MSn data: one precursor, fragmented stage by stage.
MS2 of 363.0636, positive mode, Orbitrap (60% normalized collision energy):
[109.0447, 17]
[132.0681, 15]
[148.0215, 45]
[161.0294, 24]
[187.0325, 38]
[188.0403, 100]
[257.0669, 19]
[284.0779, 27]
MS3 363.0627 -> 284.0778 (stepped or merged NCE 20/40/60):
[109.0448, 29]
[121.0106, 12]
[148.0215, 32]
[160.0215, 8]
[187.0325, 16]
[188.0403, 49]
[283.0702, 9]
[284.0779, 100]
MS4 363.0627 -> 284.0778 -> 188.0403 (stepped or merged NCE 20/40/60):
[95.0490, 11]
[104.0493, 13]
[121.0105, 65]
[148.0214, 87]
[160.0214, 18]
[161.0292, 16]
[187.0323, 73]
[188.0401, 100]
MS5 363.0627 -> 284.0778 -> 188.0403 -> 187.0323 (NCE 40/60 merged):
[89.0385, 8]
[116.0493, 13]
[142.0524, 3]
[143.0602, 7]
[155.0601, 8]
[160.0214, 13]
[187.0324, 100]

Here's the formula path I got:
C17H16FN2O2S2+ -(CH3O2S)-> C16H13FN2S+ -(C6H5F)-> C10H8N2S+ -(H)-> C10H7N2S+
{"adduct": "[M+H]+", "formula": "C17H15FN2O2S2", "smiles": "CS(=O)(=O)Nc1ccc(-c2csc(Cc3ccc(F)cc3)n2)cc1"}
